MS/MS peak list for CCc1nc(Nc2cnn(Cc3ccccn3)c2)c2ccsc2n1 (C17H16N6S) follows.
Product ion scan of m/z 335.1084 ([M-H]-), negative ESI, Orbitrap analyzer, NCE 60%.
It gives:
{243.0585   1000 / 242.0508   161 / 216.0479   98 / 214.0447   109 / 200.0287   98 / 187.0086   76 / 178.0442   124 / 159.9975   63 / 130.0279   104 / 117.0455   65 / 107.9911   71}
